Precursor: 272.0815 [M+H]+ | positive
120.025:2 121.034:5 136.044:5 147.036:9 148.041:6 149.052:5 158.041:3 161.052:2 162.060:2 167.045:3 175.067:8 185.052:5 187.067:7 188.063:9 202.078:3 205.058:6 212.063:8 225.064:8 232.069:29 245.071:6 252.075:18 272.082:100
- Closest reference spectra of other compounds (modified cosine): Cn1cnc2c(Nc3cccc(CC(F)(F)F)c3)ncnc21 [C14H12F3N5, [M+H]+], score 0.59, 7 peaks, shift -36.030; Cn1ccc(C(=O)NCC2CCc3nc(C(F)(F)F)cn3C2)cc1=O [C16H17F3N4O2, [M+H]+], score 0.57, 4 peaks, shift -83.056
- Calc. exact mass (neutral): 271.0733
- Formula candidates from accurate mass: C9H10F5N3O (-0.7 ppm), C12H9F4N3 (+3.6 ppm), C14H10FN3O2 (-5.5 ppm), C9H16ClF2N3S (+7.6 ppm); 29 CHNOPSFCl formulas within 10 ppm
- Which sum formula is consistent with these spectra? C12H9F4N3
- Fragment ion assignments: 252.075 C12H9F3N3+, 232.069 C12H8F2N3+, 212.063 C12H7FN3+, 188.063 C10H7FN3+, 187.067 C11H8FN2+, 185.052 C11H6FN2+, 175.067 C10H8FN2+, 147.036 C8H4FN2+
- Identify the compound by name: 6-fluoro-N-[(1R,2R)-2-(trifluoromethyl)cyclopropyl]quinazolin-4-amine
- Suggested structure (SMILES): Fc1ccc2ncnc(NC3CC3C(F)(F)F)c2c1
- MS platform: Bruker timsTOF Pro 2
- Collision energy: stepped 20/40/60 eV
- CCS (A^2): 156.1
